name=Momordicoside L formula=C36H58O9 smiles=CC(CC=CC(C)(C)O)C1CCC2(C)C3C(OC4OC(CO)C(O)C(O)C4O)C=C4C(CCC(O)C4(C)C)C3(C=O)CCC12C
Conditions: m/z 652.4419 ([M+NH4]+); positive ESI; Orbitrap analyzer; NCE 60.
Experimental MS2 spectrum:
strong (>30%): 81.070 95.085 105.070 107.085 109.101 119.085 121.101 145.101
